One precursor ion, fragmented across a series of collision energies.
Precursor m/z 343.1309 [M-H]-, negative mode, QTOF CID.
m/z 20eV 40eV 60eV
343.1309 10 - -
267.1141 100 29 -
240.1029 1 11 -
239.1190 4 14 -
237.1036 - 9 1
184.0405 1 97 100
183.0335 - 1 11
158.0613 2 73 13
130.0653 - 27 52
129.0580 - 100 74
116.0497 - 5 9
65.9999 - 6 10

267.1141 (C16H15N2O2-) rules the low-energy spectrum, and 184.0405 (C11H6NO2-) rules the high-energy one.
Question: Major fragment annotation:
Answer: 267.1141 C16H15N2O2-; 240.1029 C15H14NO2-; 239.1190 C15H15N2O-; 184.0405 C11H6NO2-; 183.0335 C11H5NO2-; 158.0613 C10H8NO-; 130.0653 C9H8N-; 129.0580 C9H7N-
Question: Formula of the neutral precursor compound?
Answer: C18H20N2O5
Question: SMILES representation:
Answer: COCC1(C(=O)O)CCCN1C(=O)c1ncoc1-c1ccc(C)cc1
